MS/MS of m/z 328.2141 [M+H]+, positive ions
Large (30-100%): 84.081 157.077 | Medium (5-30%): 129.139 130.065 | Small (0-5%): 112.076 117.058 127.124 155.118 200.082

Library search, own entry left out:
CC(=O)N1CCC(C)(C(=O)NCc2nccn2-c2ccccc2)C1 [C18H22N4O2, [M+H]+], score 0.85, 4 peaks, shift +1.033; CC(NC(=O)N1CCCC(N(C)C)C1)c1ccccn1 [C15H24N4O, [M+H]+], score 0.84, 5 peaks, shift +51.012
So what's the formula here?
C18H25N5O
Assign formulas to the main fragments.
157.077 C10H9N2+, 129.139 C7H17N2+, 84.081 C5H10N+
Resolved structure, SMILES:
CN(C)C1CCCN(C(=O)NCc2ccccc2-n2cccn2)C1
Instrument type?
Bruker timsTOF Pro 2
Energy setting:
40 eV
CCS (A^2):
175.0
